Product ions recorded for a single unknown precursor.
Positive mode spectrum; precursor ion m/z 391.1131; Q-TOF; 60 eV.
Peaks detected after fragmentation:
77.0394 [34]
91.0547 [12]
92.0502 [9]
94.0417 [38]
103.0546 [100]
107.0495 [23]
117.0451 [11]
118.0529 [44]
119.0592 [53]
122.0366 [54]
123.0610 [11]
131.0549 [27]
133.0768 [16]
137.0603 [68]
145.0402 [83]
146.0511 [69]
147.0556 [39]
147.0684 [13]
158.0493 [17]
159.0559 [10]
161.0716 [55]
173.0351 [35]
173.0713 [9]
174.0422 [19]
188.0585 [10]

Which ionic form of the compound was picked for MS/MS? [M+H]+. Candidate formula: C19H19FN2O4S. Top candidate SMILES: COc1cc(Cc2noc(C(F)Cc3ccccc3)n2)ccc1S(C)(=O)=O. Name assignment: 5-(1-fluoro-2-phenylethyl)-3-[(4-methanesulfonyl-3-methoxyphenyl)methyl]-1,2,4-oxadiazole.
